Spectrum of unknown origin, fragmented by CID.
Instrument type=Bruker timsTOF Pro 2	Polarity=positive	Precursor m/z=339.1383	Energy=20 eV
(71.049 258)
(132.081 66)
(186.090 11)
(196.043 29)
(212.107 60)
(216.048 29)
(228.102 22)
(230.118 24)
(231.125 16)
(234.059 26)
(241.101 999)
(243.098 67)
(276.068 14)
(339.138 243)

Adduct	[M+H]+
Formula	C16H22N2O4S
Name	N,N-dimethyl-1-(oxolane-2-carbonyl)-1,2,3,4-tetrahydroquinoline-7-sulfonamide
Smiles	CN(C)S(=O)(=O)c1ccc2c(c1)N(C(=O)C1CCCO1)CCC2
